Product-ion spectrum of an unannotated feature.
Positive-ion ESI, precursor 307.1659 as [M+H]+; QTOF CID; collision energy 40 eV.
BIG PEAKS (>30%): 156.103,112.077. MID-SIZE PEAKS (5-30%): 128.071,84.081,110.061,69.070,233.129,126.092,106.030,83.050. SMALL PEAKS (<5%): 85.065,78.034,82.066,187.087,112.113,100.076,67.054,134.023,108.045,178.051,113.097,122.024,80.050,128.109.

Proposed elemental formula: C16H22N2O4. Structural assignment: CCOCC1CCN(C(=O)c2ccc(C(=O)OCC)cn2)C1.
